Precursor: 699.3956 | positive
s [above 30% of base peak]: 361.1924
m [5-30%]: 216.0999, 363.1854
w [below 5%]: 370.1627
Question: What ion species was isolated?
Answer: [2M+Na]+
Question: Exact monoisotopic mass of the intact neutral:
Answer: 338.2028
Question: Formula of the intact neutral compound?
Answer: C18H30N2O2S
Question: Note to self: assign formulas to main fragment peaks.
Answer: 216.0999 C11H15NNaO2+
Question: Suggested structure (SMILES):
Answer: CSC1CCC(N(C)C(=O)C2CCCCN2C(=O)C2CC2C)C1
Question: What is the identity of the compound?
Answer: N-methyl-1-(2-methylcyclopropanecarbonyl)-N-[3-(methylsulfanyl)cyclopentyl]piperidine-2-carboxamide
Question: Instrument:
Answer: Bruker timsTOF Pro 2
Question: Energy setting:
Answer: 60 eV
Question: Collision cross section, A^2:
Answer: 266.4
